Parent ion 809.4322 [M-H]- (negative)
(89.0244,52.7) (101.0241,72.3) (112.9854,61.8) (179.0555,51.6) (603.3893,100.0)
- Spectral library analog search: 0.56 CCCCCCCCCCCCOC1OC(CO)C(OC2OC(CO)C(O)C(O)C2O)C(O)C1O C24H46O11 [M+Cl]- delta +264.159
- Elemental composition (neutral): C42H66O15
- Fragment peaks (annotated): 603.3893 C35H55O8-, 179.0555 C6H11O6-, 101.0241 C4H5O3-, 89.0244 C3H5O3-
- Compound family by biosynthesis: Terpenoids > Triterpenoids
- Detected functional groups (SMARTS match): carboxylic acid; ester; alcohol; glycoside
- Report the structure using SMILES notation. CC1CCC2(C(=O)OC3OC(CO)C(O)C(O)C3O)CCC3(C(=O)O)C(=CCC4C5(C)CCC(OC6OC(CO)C(O)C(O)C6O)C(C)(C)C5CCC43C)C2C1C
- Found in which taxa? Tetraena coccinea, Tetraena gaetula, among others
- Instrument: Orbitrap ID-X
- Collision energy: NCE 20%
